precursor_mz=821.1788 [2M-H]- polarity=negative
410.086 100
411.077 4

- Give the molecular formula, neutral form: C17H21N3O5S2
- Total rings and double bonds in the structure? 9
- MS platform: Bruker timsTOF Pro 2
- Which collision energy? 20 eV
- CCS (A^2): 262.0
